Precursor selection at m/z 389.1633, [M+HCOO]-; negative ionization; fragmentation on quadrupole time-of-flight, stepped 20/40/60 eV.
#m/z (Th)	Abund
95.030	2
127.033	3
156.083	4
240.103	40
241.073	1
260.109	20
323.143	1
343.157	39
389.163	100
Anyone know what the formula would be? C18H21FN4O2
Report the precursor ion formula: C19H22FN4O4-
Key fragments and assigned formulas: 343.157 C18H20FN4O2-; 240.103 C15H14NO2-
Give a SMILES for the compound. c1(CC2(C(=O)N3CCC(O)(Cn4ccnn4)C3)CC2)ccccc1F
